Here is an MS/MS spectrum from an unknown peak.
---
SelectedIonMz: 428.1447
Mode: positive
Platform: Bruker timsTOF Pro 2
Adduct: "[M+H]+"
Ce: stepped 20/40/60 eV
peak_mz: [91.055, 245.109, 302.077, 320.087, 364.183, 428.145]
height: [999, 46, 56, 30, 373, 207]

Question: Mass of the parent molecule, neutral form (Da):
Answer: 427.1366
Question: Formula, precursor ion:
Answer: C22H23FN3O3S+
Question: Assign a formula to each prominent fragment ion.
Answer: 302.077 C15H13FN3OS+, 245.109 C14H14FN2O+, 91.055 C7H7+
Question: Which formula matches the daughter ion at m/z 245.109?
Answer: C14H14FN2O+
Question: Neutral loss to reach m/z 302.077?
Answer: C7H10O2
Question: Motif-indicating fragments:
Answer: 91.055 = benzyl/tropylium
Question: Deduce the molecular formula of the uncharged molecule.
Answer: C22H22FN3O3S
Question: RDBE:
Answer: 13
Question: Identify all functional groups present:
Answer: sulfonamide; benzene ring; piperidine; aryl fluoride
Question: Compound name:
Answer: 1-[5-(3-fluorophenyl)-1,3,4-oxadiazol-2-yl]-6-phenylmethanesulfonyl-6-azaspiro[2.5]octane
Question: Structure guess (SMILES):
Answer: O=S(=O)(Cc1ccccc1)N1CCC2(CC1)CC2c1nnc(-c2cccc(F)c2)o1
